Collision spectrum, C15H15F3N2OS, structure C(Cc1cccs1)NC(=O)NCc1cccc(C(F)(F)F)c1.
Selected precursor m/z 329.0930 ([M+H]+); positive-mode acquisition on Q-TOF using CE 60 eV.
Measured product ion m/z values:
111.0267 [999]
159.0420 [449]
77.0390 [332]
109.0453 [259]
67.0548 [135]
113.0224 [63]
99.0263 [56]
119.0292 [48]
Ion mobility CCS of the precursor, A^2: 167.4
